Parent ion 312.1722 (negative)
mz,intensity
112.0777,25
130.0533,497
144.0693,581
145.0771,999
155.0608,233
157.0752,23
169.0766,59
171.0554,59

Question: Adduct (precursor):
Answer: [M-H]-
Question: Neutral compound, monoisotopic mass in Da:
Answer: 313.1790
Question: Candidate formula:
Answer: C18H23N3O2
Question: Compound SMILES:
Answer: Cc1cc2cc(NC(=O)CCNC(=O)C3CCCC3)ccc2[nH]1
Question: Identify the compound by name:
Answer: 3-(cyclopentylformamido)-N-(2-methyl-1H-indol-5-yl)propanamide
Question: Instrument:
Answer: Bruker timsTOF Pro 2
Question: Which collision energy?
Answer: 60 eV
Question: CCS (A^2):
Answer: 172.1
